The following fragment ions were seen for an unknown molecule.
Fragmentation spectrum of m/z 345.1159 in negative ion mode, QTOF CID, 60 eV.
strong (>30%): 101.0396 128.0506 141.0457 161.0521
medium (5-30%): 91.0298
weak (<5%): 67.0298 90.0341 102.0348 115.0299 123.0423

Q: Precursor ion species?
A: [M-H]-
Q: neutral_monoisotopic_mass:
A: 346.1230
Q: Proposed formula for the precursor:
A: C20H14FN4O-
Q: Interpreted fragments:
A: 161.0521 C9H6FN2-; 141.0457 C9H5N2-; 128.0506 C9H6N-
Q: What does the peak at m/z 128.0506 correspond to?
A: C9H6N-
Q: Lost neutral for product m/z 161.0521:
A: C11H8N2O
Q: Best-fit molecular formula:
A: C20H15FN4O
Q: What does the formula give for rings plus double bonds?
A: 15
Q: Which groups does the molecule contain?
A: amide; benzene ring; pyridine; imidazole; aryl fluoride
Q: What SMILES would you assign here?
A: O=C(NCc1ccc(-n2ccnc2)c(F)c1)c1cncc2ccccc12
